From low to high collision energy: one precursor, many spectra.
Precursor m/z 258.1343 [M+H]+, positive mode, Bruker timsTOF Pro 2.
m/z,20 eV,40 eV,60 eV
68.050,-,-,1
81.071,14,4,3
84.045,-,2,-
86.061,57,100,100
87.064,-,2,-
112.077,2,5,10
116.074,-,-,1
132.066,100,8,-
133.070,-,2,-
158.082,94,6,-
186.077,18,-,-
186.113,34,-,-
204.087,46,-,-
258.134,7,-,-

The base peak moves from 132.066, C5H10NO3+, at the lowest energy to 86.061, C4H8NO+, at the highest.
{"fragments": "204.087 C8H14NO5+, 186.113 C9H16NO3+, 186.077 C8H12NO4+, 158.082 C7H12NO3+, 132.066 C5H10NO3+, 112.077 C6H10NO+, 86.061 C4H8NO+, 81.071 C6H9+", "formula": "C12H19NO5", "smiles": "CC(OCC1CC1)C(=O)N1CCOCC1C(=O)O"}
